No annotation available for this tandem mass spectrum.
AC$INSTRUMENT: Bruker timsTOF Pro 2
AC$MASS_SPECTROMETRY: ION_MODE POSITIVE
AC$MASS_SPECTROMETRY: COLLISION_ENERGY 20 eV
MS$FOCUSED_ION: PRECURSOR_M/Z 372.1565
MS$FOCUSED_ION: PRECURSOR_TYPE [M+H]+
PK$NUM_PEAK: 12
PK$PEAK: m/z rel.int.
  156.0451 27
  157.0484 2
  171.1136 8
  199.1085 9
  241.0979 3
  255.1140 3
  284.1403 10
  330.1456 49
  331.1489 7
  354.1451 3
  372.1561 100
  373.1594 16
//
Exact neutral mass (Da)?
371.1481
Give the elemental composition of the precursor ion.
C19H22N3O5+
Major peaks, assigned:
330.1456 C17H20N3O4+; 284.1403 C16H18N3O2+; 241.0979 C14H13N2O2+; 199.1085 C9H15N2O3+; 171.1136 C8H15N2O2+; 156.0451 C10H6NO+
Annotation, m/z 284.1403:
C16H18N3O2+
Which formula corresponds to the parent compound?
C19H21N3O5
Substructures:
carboxylic acid, amide, benzene ring, pyridine, morpholine
Name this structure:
2-(N-{[4-(quinoline-6-carbonyl)morpholin-2-yl]methyl}acetamido)acetic acid
Which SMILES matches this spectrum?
CC(=O)N(CC(=O)O)CC1CN(C(=O)c2ccc3ncccc3c2)CCO1
